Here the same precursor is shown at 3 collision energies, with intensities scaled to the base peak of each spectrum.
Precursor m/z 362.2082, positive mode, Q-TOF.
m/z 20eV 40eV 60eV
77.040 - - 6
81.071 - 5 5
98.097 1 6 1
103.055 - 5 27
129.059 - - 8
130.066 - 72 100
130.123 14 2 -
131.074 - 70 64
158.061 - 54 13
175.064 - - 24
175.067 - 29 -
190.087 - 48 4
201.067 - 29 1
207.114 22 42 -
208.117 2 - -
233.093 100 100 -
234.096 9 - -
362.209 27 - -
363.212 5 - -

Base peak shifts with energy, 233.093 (C12H13N2O3+) first, then 130.066 (C9H8N+) at the top of the ramp.
Question: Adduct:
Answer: [M+H]+
Question: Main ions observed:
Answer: 233.093 C12H13N2O3+; 207.114 C11H15N2O2+; 201.067 C11H9N2O2+; 190.087 C11H12NO2+; 175.064 C10H9NO2+; 158.061 C10H8NO+; 131.074 C9H9N+; 130.123 C7H16NO+
Question: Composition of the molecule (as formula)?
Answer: C19H27N3O4
Question: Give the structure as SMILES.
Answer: C1(NC(=O)NCc2ccc(C(=O)OC)c(C3CC3)n2)CCCCC1OC
